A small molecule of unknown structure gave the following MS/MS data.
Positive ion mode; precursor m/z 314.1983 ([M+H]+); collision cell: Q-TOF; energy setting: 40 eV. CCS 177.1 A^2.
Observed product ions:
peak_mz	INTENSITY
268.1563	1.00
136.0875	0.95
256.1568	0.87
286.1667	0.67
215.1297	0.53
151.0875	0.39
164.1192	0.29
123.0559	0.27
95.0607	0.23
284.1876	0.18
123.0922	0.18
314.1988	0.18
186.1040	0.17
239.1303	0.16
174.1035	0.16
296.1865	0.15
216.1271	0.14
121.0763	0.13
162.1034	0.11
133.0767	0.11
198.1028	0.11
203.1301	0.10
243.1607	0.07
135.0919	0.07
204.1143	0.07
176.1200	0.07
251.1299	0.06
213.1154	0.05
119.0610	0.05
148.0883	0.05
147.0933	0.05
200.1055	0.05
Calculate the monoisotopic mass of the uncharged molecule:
313.1903
Major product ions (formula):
286.1667 C15H20N5O+, 268.1563 C15H18N5+, 256.1568 C14H18N5+, 151.0875 C8H11N2O+, 136.0875 C7H10N3+
What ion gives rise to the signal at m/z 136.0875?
C7H10N3+
Which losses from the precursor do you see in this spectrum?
C2H4 (ethylene) to 286.1667
Candidate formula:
C17H23N5O
Unsaturation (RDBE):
9
Functional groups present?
pyrazole, pyrimidine
Suggested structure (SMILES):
Cc1cc(NC2CCOC2c2ccnn2C)nc(C2CCC2)n1
Putative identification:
2-cyclobutyl-6-methyl-N-[(2S,3S)-2-(1-methyl-1H-pyrazol-5-yl)oxolan-3-yl]pyrimidin-4-amine
